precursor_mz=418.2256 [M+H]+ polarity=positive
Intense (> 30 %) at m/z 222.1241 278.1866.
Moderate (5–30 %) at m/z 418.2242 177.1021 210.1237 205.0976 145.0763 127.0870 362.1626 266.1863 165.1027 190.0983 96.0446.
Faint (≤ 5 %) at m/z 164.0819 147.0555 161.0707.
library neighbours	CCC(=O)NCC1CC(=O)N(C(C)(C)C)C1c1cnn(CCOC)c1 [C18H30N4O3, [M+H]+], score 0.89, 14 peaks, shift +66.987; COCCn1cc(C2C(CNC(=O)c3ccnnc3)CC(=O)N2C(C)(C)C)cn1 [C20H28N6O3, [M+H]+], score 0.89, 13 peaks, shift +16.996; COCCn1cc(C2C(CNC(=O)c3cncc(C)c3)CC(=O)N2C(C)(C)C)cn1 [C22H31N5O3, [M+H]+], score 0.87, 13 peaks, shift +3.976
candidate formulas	C14H34ClFN7O2P (-0.2 ppm), C21H28FN5O3 (+1.7 ppm), C29H27N3 (-5.2 ppm), C16H35NO11 (-6.4 ppm), C20H36ClN3O2S (-8.0 ppm); 83 CHNOPSFCl formulas within 10 ppm
formula	C21H28FN5O3
groups	amide; lactam; methoxy; pyridine; pyrazole; aryl fluoride
smiles	COCCn1cc(C2C(CNC(=O)c3ccncc3F)CC(=O)N2C(C)(C)C)cn1
instrument	Bruker timsTOF Pro 2
collision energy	20/40/60 eV combined
ccs	206.3
